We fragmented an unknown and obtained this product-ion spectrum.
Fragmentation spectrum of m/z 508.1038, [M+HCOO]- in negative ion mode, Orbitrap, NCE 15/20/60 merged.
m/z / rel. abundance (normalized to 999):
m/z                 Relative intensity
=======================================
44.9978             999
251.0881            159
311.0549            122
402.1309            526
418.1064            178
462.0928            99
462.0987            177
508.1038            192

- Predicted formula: C24H19BFNO5S
- SMILES: O=C1SC(=Cc2ccc(OCc3cccc(B(O)O)c3)cc2)C(=O)N1Cc1ccc(F)cc1
